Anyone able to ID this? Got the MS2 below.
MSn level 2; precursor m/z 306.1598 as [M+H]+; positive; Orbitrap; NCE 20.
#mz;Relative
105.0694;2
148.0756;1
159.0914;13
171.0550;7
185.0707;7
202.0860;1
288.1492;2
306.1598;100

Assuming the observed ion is [M+H]+, M is 306.1598 - 1.0073 = 305.1525 Da.
Got 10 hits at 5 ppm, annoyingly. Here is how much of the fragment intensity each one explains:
C9H17F2N9O +0.4 ppm, 96%
C19H19N3O -0.9 ppm, 96%
C11H21ClFN7 -1.9 ppm, 52%
C12H16FN9 +4.1 ppm, 46%
C16H20FN3O2 -4.7 ppm, 95%
Result: C19H19N3O (-0.9 ppm, RDBE 12). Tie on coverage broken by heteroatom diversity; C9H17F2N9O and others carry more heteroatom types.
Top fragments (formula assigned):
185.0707 C11H9N2O+, loss of C8H11N
171.0550 C10H7N2O+, loss of C9H13N
159.0914 C10H11N2+, loss of C9H9NO
Q: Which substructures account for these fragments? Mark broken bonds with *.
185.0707 *C(=O)c1cc(C)nn1-c1ccccc1
171.0550 *C(=O)c1cc(*)nn1-c1ccccc1
159.0914 *c1cc(C)nn1-c1ccccc1
Formula C19H19N3O - structure Cc1ccc(C)c(NC(=O)c2cc(C)nn2-c2ccccc2)c1.
